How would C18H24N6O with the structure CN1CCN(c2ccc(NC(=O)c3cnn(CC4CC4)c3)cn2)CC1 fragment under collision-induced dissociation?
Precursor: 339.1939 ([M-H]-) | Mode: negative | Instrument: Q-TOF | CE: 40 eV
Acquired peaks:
m/e | 67.0312 | 107.0502 | 121.0774 | 133.0634 | 191.1290 | 215.1303 | 339.1913
Relative intensity | 2 | 2 | 100 | 22 | 38 | 6 | 3
label | C3H3N2- | - | C7H9N2- | - | C10H15N4- | C12H15N4- | C18H23N6O-
